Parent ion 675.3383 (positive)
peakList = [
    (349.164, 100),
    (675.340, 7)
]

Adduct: [2M+Na]+
Formula: C18H22N4O2
Precursor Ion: C36H44N8NaO4+
Rdbe: 10
Instrument: Bruker timsTOF Pro 2
Collision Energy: 20/40/60 eV combined
Ccs: 273.6
